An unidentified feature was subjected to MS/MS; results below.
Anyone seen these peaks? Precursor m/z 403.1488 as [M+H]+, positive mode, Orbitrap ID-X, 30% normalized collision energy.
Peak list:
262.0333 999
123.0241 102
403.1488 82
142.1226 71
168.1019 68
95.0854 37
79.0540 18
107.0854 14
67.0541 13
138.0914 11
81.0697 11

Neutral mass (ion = [M+H]+): 403.1488 - 1.0073 = 402.1415 Da.
Neutral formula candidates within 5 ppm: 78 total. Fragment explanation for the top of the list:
C19H17F3N6O -0.2 ppm, 95%
C12H25F2N6O3PS +0.2 ppm, 100%
C21H23FN2O3S +0.5 ppm, 100%
C13H19FN8O6 +0.9 ppm, 100%
C14H23FN8OS2 -1.3 ppm, 100%
No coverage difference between C21H23FN2O3S and C13H19FN8O6 was observed; formula = C21H23FN2O3S (+0.5 ppm, RDBE 11).
What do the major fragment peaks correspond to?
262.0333 C13H9FNO2S+, loss of C8H15NO
168.1019 C9H14NO2+, loss of C12H10FNOS
142.1226 C8H16NO+, loss of C13H8FNO2S
123.0241 C7H4FO+, loss of C14H20N2O2S
95.0854 C7H11+, loss of C14H13FN2O3S
Thus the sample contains 3-fluoro-N-{4-methyl-5-[3-(oxan-4-yl)azetidine-1-carbonyl]thiophen-2-yl}benzamide (C21H23FN2O3S), drawn as Cc1cc(NC(=O)c2cccc(F)c2)sc1C(=O)N1CC(C2CCOCC2)C1.
